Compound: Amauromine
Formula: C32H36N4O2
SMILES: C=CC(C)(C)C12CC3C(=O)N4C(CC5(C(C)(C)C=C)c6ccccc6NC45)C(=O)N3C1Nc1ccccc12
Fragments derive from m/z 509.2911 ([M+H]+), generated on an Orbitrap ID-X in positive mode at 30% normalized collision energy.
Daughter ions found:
strong (>30%): 130.065 [C9H8N+] 198.128 [C14H16N+]
medium (5-30%): 144.081 [C10H10N+] 196.112 [C14H14N+] 242.093 [C13H12N3O2+] 254.093 [C14H12N3O2+] 271.123 373.166 [C22H21N4O2+] 385.167
weak (<5%): 69.070 [C5H9+] 210.128 [C15H16N+] 256.108 [C14H14N3O2+] 266.191 339.186 397.167
